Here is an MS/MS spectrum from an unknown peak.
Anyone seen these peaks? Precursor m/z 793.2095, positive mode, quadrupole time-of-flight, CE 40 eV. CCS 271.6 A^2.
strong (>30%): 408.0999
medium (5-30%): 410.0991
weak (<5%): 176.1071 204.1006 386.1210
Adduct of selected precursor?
[2M+Na]+
Molecular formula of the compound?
C19H19N3O4S
Putative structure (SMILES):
N#Cc1cccc(S(=O)(=O)NC(C(=O)N2CCOCC2)c2ccccc2)c1
